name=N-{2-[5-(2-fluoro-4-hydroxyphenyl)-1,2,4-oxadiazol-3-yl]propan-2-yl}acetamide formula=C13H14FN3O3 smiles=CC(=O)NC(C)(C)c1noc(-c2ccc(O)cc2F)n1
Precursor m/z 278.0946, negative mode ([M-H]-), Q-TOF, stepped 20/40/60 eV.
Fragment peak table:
strong (over 30%) at m/z 135.013 136.021 152.015 178.018 [C8H3FN2O2-] 278.095 [C13H13FN3O3-].
medium (5 to 30%) at m/z 76.020 87.012 104.015 107.018 110.018 111.026 [C6H4FO-] 116.015.
weak (up to 5%) at m/z 90.012 124.020 161.016 [C8H2FN2O-].
CCS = 167.1
